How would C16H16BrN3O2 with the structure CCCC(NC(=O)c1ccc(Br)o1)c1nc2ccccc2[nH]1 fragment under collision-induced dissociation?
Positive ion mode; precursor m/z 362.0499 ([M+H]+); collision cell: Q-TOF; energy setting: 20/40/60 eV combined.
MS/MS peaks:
104.050 (3), 119.061 (6, C7H7N2+), 131.061 (36, C8H7N2+), 132.069 (43, C8H8N2+), 157.076 (4, C10H9N2+), 158.084 (10, C10H10N2+), 172.924 (9, C5H2BrO2+), 173.108 (100, C11H13N2+), 362.051 (38, C16H17BrN3O2+)
CCS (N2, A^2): 181.2
